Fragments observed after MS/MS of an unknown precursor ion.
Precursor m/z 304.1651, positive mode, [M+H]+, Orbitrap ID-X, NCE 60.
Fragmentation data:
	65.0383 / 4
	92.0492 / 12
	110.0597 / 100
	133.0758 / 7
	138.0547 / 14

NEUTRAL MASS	303.1583
PRECURSOR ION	C16H22N3O3+
FRAGMENTS	138.0547 C7H8NO2+, 110.0597 C6H8NO+, 92.0492 C6H6N+
FORMULA	C16H21N3O3
RDBE	8
GROUPS	amide, pyridine, pyrrolidine
SMILES	Cc1cccc(C(=O)N2C(C(=O)N(C)C)CC3OCCC32)n1
